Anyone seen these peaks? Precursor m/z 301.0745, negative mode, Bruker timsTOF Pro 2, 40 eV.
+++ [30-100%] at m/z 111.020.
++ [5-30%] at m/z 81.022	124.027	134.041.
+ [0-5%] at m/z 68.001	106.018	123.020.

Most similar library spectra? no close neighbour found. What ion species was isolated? [M-H]-. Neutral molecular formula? C14H11FN4O3. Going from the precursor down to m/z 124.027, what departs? C9H6FN2O. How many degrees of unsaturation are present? 11. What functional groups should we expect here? benzene ring; pyrimidine; aryl fluoride. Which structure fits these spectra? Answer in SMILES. O=c1ccn(Cc2nc(Cc3cccc(F)c3)no2)c(=O)[nH]1.
